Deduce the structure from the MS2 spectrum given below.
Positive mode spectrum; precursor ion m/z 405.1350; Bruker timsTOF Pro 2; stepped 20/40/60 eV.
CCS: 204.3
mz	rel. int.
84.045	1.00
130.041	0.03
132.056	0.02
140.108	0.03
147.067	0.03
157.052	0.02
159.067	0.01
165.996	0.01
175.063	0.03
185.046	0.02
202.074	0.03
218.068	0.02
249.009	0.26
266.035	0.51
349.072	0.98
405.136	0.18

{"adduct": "[M+H]+", "precursor_ion": "C17H21N6O4S+", "neutral_losses": "C4H8 (butene) to 349.072", "formula": "C17H20N6O4S", "rdbe": "11", "groups": "amide, lactam, sulfonamide, benzene ring", "smiles": "CC(C)(C)N1CC(NC(=O)c2ccc3c(c2)S(=O)(=O)Nc2ncnn2-3)CC1=O"}
